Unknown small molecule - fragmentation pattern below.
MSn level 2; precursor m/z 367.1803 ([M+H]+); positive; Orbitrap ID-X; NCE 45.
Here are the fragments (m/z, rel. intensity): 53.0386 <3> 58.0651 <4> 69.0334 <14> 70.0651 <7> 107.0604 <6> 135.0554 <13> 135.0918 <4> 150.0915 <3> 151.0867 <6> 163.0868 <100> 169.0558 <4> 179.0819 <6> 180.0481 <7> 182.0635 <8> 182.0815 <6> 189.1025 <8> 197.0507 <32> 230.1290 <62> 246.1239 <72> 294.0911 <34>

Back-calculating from [M+H]+, 367.1803 - 1.0073 yields a neutral mass of 366.1730 Da.
Tolerance 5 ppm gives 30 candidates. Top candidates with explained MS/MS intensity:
C15H20F2N8O +0.6 ppm, 66%
C17H26N4O3S +1.3 ppm, 100%
C12H21F3N8O2 -2.5 ppm, 83%
C11H27N8O2PS +4.1 ppm, 88%
We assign C17H26N4O3S, which fits the MS/MS peaks best (+1.3 ppm; RDBE = 7).
Here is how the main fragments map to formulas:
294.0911 C13H16N3O3S+, loss of C4H11N
230.1290 C13H16N3O+, loss of C4H11NO2S
197.0507 C9H11NO2S+, loss of C8H16N3O
169.0558 C8H11NOS+, loss of C9H16N3O2
70.0651 C4H8N+, loss of C13H19N3O3S
58.0651 C3H8N+, loss of C14H19N3O3S
Bond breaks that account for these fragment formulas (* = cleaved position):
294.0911 *S(=O)(=O)c1c(-c2nc(C3CC3)no2)c(C)n(CC)c1C
230.1290 *c1c(-c2nc(C3CC3)no2)c(C)n(CC)c1C
70.0651 *NCC(C)C
What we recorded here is 4-(3-CYCLOPROPYL-1,2,4-OXADIAZOL-5-YL)-1-ETHYL-2,5-DIMETHYL-N-(2-METHYLPROPYL)-1H-PYRROLE-3-SULFONAMIDE, with formula C17H26N4O3S and SMILES C(C)(C)CNS(=O)(=O)c1c(-c2nc(C3CC3)no2)c(C)n(CC)c1C.
Exact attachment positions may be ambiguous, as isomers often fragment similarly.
